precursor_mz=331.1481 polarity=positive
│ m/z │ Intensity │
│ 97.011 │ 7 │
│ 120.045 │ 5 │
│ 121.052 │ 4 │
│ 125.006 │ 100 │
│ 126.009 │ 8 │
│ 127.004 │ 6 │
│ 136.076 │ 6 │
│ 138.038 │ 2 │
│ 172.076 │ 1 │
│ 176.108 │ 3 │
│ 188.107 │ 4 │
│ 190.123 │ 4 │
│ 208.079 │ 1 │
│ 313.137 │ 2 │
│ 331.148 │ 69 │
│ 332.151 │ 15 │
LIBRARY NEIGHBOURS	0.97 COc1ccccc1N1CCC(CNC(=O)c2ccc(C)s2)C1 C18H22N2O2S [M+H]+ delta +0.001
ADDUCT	[M+H]+
FORMULA	C18H22N2O2S
FRAGMENTS	136.076 C8H10NO+, 125.006 C6H5OS+, 97.011 C5H5S+
SMILES	C(=O)(NCC1CCN(c2ccccc2OC)C1)c1sccc1C
INSTRUMENT	Bruker timsTOF Pro 2
COLLISION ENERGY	stepped 20/40/60 eV
CCS	175.4
